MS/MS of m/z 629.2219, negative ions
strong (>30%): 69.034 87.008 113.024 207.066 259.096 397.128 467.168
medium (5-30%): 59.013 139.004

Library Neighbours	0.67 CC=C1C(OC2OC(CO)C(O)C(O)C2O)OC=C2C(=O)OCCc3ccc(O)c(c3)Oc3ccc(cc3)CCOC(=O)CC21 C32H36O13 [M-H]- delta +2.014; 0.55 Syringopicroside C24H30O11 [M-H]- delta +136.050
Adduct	[M-H]-
Neutral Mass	630.2312
Formula	C32H38O13
Fragments	467.168 C26H27O8-, 397.128 C22H21O7-, 259.096 C15H15O4-, 207.066 C11H11O4-, 139.004 C6H3O4-, 113.024 C5H5O3-, 87.008 C3H3O3-, 69.034 C4H5O-
Diagnostic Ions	113.024 = hexuronic-acid or hexose ring fragment, 59.013 = acetate or sugar cross-ring ion
Np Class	Terpenoids; Monoterpenoids
Groups	ester, phenol, alcohol, glycoside, benzene ring
Smiles	CC=C1C(OC2OC(CO)C(O)C(O)C2O)OC=C(C(=O)OCCc2ccc(O)cc2)C1CC(=O)OCCc1ccc(O)cc1
Main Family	Oleaceae
Instrument	Orbitrap ID-X
Collision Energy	NCE 20/30/60 merged
